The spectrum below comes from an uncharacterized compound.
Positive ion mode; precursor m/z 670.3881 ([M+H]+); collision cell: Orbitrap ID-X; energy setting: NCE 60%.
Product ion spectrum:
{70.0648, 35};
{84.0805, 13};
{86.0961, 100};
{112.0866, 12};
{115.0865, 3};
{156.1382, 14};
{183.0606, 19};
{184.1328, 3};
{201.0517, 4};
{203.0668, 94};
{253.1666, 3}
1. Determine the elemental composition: C35H49F2N7O4
2. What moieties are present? amide; guanidine; benzene ring; aryl fluoride
3. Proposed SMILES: CCC(CC)(NC(=O)C(C)C)C(=O)NC(CCCN=C(N)N)C(=O)NC1(C(=O)NC(c2ccc(F)cc2)c2ccc(F)cc2)CCCC1
